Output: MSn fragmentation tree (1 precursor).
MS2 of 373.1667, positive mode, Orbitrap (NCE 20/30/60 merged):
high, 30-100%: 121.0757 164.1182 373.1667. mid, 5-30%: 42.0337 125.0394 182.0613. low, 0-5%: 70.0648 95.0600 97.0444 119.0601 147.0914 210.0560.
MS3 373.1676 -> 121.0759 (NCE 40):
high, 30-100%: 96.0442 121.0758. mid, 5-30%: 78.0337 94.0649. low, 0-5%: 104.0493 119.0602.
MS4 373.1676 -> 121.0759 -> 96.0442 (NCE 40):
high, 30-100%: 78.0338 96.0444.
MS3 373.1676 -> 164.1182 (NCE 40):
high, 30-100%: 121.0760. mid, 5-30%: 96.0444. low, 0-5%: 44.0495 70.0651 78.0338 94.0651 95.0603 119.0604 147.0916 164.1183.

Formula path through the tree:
C19H22FN4O3+ -(C12H13FN2O3)-> C7H9N2+
C19H22FN4O3+ -(C10H8FNO3)-> C9H14N3+
Ionized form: [M+H]+. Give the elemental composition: C19H21FN4O3. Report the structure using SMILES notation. O=C(COc1ccc(F)cc1)NCC(=O)N1CCN(c2ccccn2)CC1. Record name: 2-(4-FLUOROPHENOXY)-N-{2-OXO-2-[4-(PYRIDIN-2-YL)PIPERAZIN-1-YL]ETHYL}ACETAMIDE.
